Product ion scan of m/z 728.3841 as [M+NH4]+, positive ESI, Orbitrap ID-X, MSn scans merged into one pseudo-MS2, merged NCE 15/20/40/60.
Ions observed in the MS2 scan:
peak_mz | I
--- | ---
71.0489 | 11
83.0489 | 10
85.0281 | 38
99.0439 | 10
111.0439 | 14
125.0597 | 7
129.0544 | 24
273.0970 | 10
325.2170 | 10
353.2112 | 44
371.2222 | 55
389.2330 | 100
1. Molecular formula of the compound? C36H54O14
2. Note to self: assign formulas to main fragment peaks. 389.2330 C23H33O5+, 371.2222 C23H31O4+, 353.2112 C23H29O3+, 129.0544 C6H9O3+, 111.0439 C6H7O2+, 85.0281 C4H5O2+, 83.0489 C5H7O+, 71.0489 C4H7O+
3. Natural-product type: Terpenoids / Steroids / Cardenolides
4. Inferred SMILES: C1(OC2CCC3(C=O)C(CCC4C3CCC3(C)C(C5=CC(=O)OC5)CCC43O)C2)OC(C)C(OC2OC(CO)C(O)C(O)C2O)C(OC)C1O
5. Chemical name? Boivinide A
6. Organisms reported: Strophanthus boivinii, Apocynum cannabinum
